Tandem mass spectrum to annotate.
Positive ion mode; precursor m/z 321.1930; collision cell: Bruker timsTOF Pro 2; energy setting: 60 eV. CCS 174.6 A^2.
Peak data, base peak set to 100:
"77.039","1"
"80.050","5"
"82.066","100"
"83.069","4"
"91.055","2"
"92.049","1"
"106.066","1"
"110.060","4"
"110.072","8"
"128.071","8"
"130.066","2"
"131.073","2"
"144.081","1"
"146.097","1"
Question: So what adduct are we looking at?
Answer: [M+H]+
Question: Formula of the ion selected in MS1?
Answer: C16H25N4O3+
Question: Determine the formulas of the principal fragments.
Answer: 128.071 C6H10NO2+; 110.072 C5H8N3+; 110.060 C6H8NO+; 82.066 C5H8N+; 80.050 C5H6N+
Question: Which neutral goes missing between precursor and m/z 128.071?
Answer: C10H15N3O
Question: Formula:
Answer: C16H24N4O3
Question: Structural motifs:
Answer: carboxylic acid, amide
Question: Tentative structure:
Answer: CC(C)CC(=O)NC1CC(C(=O)O)CC1n1cc(C2CC2)nn1
Question: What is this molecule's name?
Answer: (3S,4R)-3-(4-cyclopropyl-1H-1,2,3-triazol-1-yl)-4-(3-methylbutanamido)cyclopentane-1-carboxylic acid
